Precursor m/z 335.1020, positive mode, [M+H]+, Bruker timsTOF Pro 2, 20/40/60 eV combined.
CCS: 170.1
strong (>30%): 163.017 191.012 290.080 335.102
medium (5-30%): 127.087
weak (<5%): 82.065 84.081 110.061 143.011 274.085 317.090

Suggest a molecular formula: C14H14F4N2O3. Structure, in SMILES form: NC(=O)C1(O)CCCN(C(=O)c2cc(F)cc(C(F)(F)F)c2)C1.
